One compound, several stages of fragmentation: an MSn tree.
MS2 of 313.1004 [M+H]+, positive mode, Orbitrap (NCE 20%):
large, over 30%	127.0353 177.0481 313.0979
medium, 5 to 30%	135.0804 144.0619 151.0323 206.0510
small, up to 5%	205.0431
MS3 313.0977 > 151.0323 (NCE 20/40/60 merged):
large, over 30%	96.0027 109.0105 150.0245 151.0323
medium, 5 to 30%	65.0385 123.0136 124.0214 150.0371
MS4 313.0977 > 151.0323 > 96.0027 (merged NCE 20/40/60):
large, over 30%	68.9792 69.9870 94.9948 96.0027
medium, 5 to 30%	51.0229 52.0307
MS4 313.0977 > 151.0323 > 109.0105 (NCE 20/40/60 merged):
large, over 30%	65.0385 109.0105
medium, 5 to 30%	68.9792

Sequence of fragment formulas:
C17H17N2O2S+ -(C10H10O2)-> C7H7N2S+ -(CH2N2)-> C6H5S+
{"formula": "C17H16N2O2S", "smiles": "Cc1ccccc1OC(C)C(=O)Nc1nc2ccccc2s1"}
